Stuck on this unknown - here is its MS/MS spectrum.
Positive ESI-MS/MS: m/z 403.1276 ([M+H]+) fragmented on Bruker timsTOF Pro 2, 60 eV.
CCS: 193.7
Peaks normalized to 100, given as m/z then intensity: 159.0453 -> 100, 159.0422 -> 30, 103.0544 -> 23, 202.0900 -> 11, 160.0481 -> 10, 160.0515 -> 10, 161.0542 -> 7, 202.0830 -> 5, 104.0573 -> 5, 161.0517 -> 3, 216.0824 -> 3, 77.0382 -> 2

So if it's [M+H]+, the molecule itself is 403.1276 - 1.0073 = 402.1203 Da.
Even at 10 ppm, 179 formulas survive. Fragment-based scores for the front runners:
C18H18F4N2O4 +0.1 ppm, 100%
C17H19N6O4P -0.5 ppm, 100%
C16H15FN8O4 +0.7 ppm, 100%
C21H17F3N2O3 +3.0 ppm, 100%
No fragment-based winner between C21H17F3N2O3 and C18H18F4N2O4; C21H17F3N2O3 is assigned (+3.0 ppm, RDBE 13).
Product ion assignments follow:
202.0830 C10H11F3N+, loss of C11H7NO3
159.0422 C8H6F3+, loss of C13H12N2O3
103.0544 C8H7+, loss of C13H11F3N2O3
Bond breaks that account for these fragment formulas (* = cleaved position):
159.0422 *C(*)c1ccc(C(F)(F)F)cc1
Compound: Cc1ccc2oc(C(=O)N3CCNC(=O)C3c3ccc(C(F)(F)F)cc3)cc2c1; Formula: C21H17F3N2O3
